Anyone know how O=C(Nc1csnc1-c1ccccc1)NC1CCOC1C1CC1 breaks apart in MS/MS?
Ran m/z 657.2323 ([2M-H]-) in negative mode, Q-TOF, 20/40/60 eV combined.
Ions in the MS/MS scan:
+++ >30%: 175.0340 328.1126. ++ 5-30%: 71.9927. + <5%: 70.9853.
Ion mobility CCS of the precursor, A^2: 248.5
